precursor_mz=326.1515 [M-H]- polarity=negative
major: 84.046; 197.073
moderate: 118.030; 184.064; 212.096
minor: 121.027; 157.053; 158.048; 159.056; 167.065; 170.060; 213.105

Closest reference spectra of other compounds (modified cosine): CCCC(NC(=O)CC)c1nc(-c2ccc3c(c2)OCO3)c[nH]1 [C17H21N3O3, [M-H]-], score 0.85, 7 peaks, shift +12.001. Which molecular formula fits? C18H21N3O3. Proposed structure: CCCC(NC(=O)C1CC1)c1nc(-c2ccc3c(c2)OCO3)c[nH]1. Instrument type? Bruker timsTOF Pro 2. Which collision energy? 60 eV. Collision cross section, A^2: 188.0.
